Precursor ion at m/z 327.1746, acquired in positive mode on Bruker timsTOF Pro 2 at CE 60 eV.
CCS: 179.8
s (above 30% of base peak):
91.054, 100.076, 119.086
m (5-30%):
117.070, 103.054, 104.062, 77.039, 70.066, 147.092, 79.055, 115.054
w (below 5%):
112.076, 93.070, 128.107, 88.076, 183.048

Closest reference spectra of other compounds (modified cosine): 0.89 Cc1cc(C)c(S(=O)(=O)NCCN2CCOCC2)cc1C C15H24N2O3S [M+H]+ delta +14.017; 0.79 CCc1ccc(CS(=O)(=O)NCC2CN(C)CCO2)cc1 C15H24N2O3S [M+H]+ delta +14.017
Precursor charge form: [M+H]+
Identify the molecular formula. C16H26N2O3S
Assign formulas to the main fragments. 119.086 C9H11+, 100.076 C5H10NO+, 91.054 C7H7+
Annotation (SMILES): CC(C)c1ccc(S(=O)(=O)NCCCN2CCOCC2)cc1
